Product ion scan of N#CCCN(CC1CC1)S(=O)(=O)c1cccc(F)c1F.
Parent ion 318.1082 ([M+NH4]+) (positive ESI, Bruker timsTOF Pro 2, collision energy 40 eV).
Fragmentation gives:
{176.9815, 1.00} C6H3F2O2S+
{113.0201, 0.52} C6H3F2+
{141.0263, 0.33}
{206.0131, 0.17}
{206.0085, 0.06} C7H6F2NO2S+
{108.0833, 0.04}
{80.0483, 0.04} C5H6N+
{96.0786, 0.03}
{132.9930, 0.03} C5H3F2S+
{133.0085, 0.03}
{124.0547, 0.02}
{82.0660, 0.02} C5H8N+
{108.0812, 0.02} C7H10N+
